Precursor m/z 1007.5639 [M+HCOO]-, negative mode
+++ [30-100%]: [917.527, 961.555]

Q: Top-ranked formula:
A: C43H74N14O11
Q: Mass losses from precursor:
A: CH2O2 (formic acid from the adduct) to 961.555
Q: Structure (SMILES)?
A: CC(C)CC1NC(=O)C(Cc2ccccc2)NC(=O)C(CCN)NC(=O)C(NC(=O)C(CCN)NC(=O)C(N)C(C)O)CCNC(=O)C(C(C)O)NC(=O)C(CCN)NC(=O)C(CCN)NC1=O
Q: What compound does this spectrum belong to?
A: PMBN
Q: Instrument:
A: Orbitrap ID-X
Q: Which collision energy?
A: NCE 15%
